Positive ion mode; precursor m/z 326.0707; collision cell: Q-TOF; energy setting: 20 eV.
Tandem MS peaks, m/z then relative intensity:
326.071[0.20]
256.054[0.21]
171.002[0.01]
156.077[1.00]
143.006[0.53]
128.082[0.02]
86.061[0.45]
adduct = [M+H]+
neutral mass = 325.0629
precursor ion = C14H14ClFN3O3+
fragments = 256.054 C12H12ClFNO2+; 156.077 C6H10N3O2+; 143.006 C7H5ClF+; 86.061 C4H8NO+
formula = C14H13ClFN3O3
rdbe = 9
groups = amide; benzene ring; morpholine; aryl fluoride; aryl chloride
smiles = O=C(Cc1c(F)cccc1Cl)N1CCOCC1c1ncon1
